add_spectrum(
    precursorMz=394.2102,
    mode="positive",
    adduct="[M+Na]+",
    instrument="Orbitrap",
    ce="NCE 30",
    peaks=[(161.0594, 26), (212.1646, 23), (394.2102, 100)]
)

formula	C21H29N3O3
smiles	Cc1ccc(-c2nnc(CN3CCC(OCC4CCCCO4)CC3)o2)cc1
